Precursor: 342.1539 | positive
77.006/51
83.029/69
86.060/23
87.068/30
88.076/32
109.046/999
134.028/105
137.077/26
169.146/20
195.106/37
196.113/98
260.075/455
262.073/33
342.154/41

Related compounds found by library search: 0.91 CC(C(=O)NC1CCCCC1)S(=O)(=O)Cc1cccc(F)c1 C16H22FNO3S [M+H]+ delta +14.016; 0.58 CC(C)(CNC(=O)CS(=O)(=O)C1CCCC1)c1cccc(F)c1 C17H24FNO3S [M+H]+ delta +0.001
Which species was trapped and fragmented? [M+H]+
What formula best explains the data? C17H24FNO3S
Identify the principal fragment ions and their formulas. 260.075 C11H15FNO3S+; 134.028 C4H8NO2S+; 109.046 C7H6F+; 88.076 C4H10NO+; 87.068 C4H9NO+; 77.006 C2H5OS+
Anyone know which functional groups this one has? amide, sulfone, benzene ring, aryl fluoride
What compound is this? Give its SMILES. CC(C(=O)N(C)C1CCCCC1)S(=O)(=O)Cc1cccc(F)c1
Instrument: Bruker timsTOF Pro 2
Which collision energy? 20/40/60 eV combined
CCS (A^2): 171.3
